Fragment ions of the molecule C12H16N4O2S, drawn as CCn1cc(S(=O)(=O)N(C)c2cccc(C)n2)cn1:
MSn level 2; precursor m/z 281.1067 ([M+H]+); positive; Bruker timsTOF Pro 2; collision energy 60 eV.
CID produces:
abundant (> 30 %) | 121.076 [C7H9N2+], 94.065 [C6H8N+], 93.057 [C6H7N+]
less abundant (5–30 %) | 92.050 [C6H6N+], 80.049 [C5H6N+], 78.034 [C5H4N+], 66.047
low abundance (≤ 5 %) | 65.039
